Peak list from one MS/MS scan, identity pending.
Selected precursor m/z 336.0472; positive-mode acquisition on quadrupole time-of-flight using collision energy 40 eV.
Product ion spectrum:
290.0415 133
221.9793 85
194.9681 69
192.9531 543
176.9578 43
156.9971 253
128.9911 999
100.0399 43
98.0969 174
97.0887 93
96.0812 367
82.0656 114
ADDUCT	[M+H]+
FORMULA	C13H15ClFNO4S
SMILES	CC1CN(S(=O)(=O)c2cc(F)cc(Cl)c2)CCC1C(=O)O
